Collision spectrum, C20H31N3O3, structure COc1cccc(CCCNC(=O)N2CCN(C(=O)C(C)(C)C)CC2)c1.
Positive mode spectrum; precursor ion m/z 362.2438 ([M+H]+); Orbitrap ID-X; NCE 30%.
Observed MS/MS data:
m/z	INTENSITY
57.070	1000
85.076	89
87.091	489
171.149	429
176.107	27
275.176	23
